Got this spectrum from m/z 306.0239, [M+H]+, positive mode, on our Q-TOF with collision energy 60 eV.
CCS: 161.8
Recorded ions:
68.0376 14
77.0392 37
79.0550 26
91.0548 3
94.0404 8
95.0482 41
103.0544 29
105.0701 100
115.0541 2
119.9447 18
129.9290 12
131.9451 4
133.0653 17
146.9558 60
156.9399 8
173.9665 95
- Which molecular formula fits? C13H12BrN3O
- Structure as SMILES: c1ncnc(NC2CCOc3ccccc32)c1Br
